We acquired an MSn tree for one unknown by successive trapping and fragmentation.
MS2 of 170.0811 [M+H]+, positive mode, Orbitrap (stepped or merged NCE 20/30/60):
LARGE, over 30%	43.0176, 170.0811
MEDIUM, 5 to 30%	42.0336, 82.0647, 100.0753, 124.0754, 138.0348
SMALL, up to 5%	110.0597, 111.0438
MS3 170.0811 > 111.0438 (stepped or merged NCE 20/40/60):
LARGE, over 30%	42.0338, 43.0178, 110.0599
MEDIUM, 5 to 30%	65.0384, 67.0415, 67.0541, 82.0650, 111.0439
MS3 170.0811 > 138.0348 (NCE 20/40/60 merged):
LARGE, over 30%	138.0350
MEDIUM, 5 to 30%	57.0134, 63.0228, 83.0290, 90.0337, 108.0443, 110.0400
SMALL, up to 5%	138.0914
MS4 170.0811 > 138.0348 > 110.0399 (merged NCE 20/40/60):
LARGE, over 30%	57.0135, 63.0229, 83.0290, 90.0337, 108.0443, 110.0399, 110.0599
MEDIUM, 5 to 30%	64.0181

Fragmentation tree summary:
C8H12NO3+ -(C2H5NO)-> C6H7O2+
Question: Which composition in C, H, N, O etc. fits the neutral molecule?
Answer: C8H11NO3
Question: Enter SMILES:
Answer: O=C(O)C(C)c1c(C)noc1C
